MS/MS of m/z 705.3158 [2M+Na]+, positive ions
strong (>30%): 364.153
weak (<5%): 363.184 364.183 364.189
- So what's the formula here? C20H23NO4
- Major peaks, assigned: 364.153 C20H23NNaO4+
- Instrument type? Bruker timsTOF Pro 2
- Energy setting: 20 eV
- CCS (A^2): 266.0
